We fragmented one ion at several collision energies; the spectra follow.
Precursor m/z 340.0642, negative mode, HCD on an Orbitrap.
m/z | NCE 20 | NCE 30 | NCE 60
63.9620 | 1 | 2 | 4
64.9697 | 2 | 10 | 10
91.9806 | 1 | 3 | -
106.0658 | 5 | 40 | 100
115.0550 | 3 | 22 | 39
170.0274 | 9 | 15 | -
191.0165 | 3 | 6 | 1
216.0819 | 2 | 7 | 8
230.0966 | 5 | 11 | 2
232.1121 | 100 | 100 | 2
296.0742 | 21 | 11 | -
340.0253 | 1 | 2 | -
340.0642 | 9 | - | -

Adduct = [M-H]-
Fragments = 296.0742 C17H14NO2S-, 170.0274 C7H8NO2S-, 106.0658 C7H8N-, 64.9697 HO2S-
Formula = C18H15NO4S
Smiles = CN(c1ccccc1C(=O)O)S(=O)(=O)c1cccc2ccccc12
Name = 2-[methyl(1-naphthylsulfonyl)amino]benzoic acid
